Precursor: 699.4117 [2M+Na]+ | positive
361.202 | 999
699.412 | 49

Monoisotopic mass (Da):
338.2107
Neutral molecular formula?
C20H26N4O
Calc. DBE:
10
Instrument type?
Bruker timsTOF Pro 2
Energy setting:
20 eV
Collision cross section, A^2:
282.8
